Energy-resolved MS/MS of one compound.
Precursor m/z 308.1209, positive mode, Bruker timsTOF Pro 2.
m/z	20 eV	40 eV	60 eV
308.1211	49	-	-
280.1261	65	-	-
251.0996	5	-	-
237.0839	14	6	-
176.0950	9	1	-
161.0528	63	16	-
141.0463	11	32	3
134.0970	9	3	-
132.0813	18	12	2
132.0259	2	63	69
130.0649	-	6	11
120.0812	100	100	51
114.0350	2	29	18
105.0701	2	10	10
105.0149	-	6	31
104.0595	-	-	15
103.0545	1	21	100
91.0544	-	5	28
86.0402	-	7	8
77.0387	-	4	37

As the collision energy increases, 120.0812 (C8H10N+) gives way to 103.0545 (C8H7+) as the dominant ion.
How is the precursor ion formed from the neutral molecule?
[M+H]+
State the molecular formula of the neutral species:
C15H15F2N3O2
Annotated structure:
O=C1CN(Cc2ncoc2C(F)F)C(c2ccccc2)CN1
